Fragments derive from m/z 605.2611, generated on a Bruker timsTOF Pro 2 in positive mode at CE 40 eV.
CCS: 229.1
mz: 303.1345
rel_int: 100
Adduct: [2M+H]+
Neutral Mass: 302.1267
Formula: C16H18N2O4
Fragments: 303.1345 C16H19N2O4+
Smiles: c1ccc(N2CCCCC2=O)cc1N1CC(C(=O)O)CC1=O
